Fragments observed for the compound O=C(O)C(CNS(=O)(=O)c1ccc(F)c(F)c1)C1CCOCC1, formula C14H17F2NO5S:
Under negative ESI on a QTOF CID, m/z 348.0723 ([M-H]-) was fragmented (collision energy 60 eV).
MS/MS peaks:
30-100%: 128.031 / 191.994 [C6H4F2NO2S-]
5-30%: 77.966 [NO2S-] / 79.981 [H2NO2S-] / 88.019 / 108.026 / 129.015
0-5%: 78.973 [HNO2S-] / 89.003 / 113.020 [C6H3F2-]
